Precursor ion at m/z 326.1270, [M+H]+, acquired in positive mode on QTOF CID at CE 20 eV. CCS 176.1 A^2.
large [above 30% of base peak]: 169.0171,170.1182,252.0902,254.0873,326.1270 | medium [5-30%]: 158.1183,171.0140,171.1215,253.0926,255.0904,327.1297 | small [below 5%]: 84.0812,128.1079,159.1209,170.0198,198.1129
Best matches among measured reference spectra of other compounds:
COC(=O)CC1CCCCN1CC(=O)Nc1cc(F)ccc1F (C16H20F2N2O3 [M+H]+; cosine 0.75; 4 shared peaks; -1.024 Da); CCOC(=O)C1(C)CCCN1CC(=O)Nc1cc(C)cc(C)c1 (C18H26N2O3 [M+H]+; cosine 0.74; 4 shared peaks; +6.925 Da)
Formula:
C15H20ClN3O3
Top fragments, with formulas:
252.0902 C12H15ClN3O+, 198.1129 C10H16NO3+, 170.1182 C9H16NO2+, 169.0171 C7H6ClN2O+, 158.1183 C8H16NO2+, 84.0812 C5H10N+
Structural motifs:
ester, amide, methoxy, tertiary amine, pyridine, piperidine, aryl chloride
Annotated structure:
COC(=O)CC1CCCCN1CC(=O)Nc1ccc(Cl)cn1
What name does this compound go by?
methyl 2-(1-{[(5-chloropyridin-2-yl)carbamoyl]methyl}piperidin-2-yl)acetate
